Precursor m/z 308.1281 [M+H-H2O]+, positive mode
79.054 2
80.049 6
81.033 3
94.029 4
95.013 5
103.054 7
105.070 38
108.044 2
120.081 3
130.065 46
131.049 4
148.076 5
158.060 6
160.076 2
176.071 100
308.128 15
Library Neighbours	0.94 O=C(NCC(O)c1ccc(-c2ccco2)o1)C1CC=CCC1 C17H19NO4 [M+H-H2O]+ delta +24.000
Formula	C19H19NO4
Smiles	Cc1cccc(CC(=O)NCC(O)c2ccc(-c3ccco3)o2)c1
Instrument	Orbitrap ID-X
Collision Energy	merged NCE 15/20/60
